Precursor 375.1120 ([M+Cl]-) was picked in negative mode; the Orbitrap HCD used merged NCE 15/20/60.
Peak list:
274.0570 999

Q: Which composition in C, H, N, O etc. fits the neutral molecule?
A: C19H20N2O4
Q: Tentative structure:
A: CCc1cc(C(=O)Nc2ccc3c(c2)OC2(CCCC2)O3)cc(=O)[nH]1
